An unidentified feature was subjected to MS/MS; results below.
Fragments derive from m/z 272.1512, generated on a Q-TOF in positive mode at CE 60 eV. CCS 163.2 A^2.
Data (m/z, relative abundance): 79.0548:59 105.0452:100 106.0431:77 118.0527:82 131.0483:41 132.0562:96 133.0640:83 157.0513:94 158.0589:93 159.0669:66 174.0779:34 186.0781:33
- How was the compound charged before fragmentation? [M+H]+
- Which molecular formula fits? C14H17N5O
- Structure, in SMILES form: OC1CCCC1CNc1nccc(-c2cnccn2)n1
